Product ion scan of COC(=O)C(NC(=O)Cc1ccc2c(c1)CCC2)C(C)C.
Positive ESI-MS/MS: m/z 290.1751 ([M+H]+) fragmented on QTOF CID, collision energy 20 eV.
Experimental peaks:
290.175:9[C17H24NO3+] 258.149:6[C16H20NO2+] 230.154:37[C15H20NO+] 132.102:100[C6H14NO2+] 131.086:64[C10H11+] 72.081:53[C4H10N+]
Ion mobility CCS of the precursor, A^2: 168.3
